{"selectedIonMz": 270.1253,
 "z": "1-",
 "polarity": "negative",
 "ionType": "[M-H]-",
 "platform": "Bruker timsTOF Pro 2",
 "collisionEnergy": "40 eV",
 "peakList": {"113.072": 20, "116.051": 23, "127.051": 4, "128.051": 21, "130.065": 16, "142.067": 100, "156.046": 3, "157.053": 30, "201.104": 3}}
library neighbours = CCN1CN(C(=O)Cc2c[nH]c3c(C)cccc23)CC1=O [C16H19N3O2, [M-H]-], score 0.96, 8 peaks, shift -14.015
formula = C15H17N3O2
fragments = 157.053 C10H7NO-, 156.046 C10H6NO-, 142.067 C10H8N-, 130.065 C9H8N-, 128.051 C9H6N-, 127.051 C5H7N2O2-, 116.051 C8H6N-, 113.072 C5H9N2O-
smiles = CCN1CN(C(=O)Cc2c[nH]c3ccccc23)CC1=O
